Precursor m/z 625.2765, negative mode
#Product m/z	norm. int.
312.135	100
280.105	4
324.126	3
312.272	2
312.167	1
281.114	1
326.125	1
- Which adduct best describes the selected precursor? [2M-H]-
- Give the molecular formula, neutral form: C17H19N3O3
- Write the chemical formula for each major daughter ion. 312.135 C17H18N3O3-
- Rings/DBs: 10
- Instrument: Bruker timsTOF Pro 2
- Collision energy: 40 eV
- CCS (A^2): 241.8
